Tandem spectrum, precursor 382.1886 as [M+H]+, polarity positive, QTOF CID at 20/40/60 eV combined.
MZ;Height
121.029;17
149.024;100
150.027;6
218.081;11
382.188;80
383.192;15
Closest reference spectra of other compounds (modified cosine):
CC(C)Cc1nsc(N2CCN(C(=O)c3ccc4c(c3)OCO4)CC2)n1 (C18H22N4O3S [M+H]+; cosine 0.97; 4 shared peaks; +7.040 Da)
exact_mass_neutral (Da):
381.1801
Which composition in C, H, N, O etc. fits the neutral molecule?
C20H23N5O3
Major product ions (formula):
218.081 C12H12NO3+; 149.024 C8H5O3+; 121.029 C7H5O2+
Enter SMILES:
Nc1nc2c(c(N3CCN(C(=O)c4ccc5c(c4)OCO5)CC3)n1)CCCC2
